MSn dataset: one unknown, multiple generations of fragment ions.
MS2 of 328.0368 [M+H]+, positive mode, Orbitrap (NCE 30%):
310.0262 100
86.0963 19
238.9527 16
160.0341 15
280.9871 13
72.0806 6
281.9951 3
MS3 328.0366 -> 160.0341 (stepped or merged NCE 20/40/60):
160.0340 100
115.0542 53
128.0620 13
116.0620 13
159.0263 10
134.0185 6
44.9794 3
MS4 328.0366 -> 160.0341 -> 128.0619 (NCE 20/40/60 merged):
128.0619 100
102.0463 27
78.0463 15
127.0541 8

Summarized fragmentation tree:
C14H19BrNOS+ -(C4H11BrNO)-> C10H8S+ -(S)-> C10H8+
Q: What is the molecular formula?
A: C14H18BrNOS
Q: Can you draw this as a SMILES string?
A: c12cc(Br)ccc1sc(C(O)CN(CC)CC)c2
